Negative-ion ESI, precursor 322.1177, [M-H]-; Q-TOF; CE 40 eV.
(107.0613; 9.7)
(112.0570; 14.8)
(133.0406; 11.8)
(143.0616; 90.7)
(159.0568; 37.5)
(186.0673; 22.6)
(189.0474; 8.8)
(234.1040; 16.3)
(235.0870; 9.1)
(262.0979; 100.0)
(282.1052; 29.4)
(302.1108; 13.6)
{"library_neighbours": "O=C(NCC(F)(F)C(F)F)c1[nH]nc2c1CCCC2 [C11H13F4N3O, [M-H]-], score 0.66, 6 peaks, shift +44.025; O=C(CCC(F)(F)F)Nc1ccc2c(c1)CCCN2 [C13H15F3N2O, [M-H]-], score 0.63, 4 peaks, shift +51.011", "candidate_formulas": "C16H16F3N3O (+1.3 ppm), C11H19F2N5O2S (+6.9 ppm), C9H21F3N3O4P (+8.7 ppm); 42 CHNOPSFCl formulas within 10 ppm", "formula": "C16H16F3N3O", "fragments": "282.1052 C16H13FN3O-; 262.0979 C16H12N3O-; 186.0673 C10H8N3O-; 159.0568 C9H7N2O-; 143.0616 C9H7N2-", "smiles": "O=C(c1cc(-c2ccccc2)[nH]n1)N1CCCC(C(F)(F)F)C1"}
